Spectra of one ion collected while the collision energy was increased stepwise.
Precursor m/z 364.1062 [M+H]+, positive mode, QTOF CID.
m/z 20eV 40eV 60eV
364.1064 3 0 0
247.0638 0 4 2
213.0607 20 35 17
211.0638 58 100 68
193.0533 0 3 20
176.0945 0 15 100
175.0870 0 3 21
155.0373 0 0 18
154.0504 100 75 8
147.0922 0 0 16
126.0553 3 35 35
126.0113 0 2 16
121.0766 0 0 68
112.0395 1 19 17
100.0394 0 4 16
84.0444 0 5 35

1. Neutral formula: C17H18ClN3O4
2. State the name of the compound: N-[2-chloro-5-(2-oxopyrrolidin-1-yl)phenyl]-3-(2,5-dioxopyrrolidin-1-yl)propanamide
3. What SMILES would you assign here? O=C(CCN1C(=O)CCC1=O)Nc1cc(N2CCCC2=O)ccc1Cl
